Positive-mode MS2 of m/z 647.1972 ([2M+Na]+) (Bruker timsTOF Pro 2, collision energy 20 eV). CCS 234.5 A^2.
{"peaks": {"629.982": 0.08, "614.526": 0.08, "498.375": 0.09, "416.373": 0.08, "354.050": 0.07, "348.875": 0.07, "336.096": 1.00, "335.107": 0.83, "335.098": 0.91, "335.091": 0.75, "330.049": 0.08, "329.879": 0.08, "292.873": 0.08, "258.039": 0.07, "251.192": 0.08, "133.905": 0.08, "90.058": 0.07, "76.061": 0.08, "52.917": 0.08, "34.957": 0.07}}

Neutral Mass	312.1045
Formula	C16H16N4OS
Name	4-{[(oxolan-2-yl)methyl]sulfanyl}-1-phenyl-1H-pyrazolo[3,4-d]pyrimidine
Smiles	c1ccc(-n2ncc3c(SCC4CCCO4)ncnc32)cc1
